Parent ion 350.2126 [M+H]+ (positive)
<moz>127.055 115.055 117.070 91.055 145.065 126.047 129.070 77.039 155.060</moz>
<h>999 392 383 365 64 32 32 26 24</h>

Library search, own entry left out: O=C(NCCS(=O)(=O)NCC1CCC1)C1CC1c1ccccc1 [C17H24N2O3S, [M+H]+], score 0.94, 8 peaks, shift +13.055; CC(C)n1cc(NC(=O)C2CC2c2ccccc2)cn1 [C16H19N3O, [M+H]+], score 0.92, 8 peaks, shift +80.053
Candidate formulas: C17H33Cl2N3 (+0.5 ppm), C16H27N7S (+1.3 ppm), C15H29ClFN5O (+2.5 ppm), C23H27NO2 (+3.3 ppm), C13H31N7S2 (-8.3 ppm); 24 CHNOPSFCl formulas within 10 ppm
What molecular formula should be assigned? C23H27NO2
What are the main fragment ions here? 145.065 C10H9O+, 129.070 C10H9+, 127.055 C10H7+, 126.047 C10H6+, 117.070 C9H9+, 115.055 C9H7+, 91.055 C7H7+
Structural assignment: c1cccc(CC2(CO)CCN(C(=O)C3CC3c3ccccc3)CC2)c1
MS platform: Bruker timsTOF Pro 2
Collision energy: 60 eV
CCS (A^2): 186.9
